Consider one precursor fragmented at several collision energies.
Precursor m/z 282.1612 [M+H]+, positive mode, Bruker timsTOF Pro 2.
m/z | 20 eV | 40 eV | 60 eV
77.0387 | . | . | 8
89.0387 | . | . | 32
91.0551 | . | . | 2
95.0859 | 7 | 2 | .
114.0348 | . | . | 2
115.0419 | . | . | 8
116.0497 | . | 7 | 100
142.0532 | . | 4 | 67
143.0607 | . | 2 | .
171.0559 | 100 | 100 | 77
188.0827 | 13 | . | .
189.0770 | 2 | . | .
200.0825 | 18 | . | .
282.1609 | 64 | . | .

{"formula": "C17H19N3O", "name": "5-(1-phenyl-1H-pyrazole-3-carbonyl)-5-azaspiro[3.4]octane", "smiles": "C1CCN(C(=O)c2ccn(-c3ccccc3)n2)C12CCC2"}
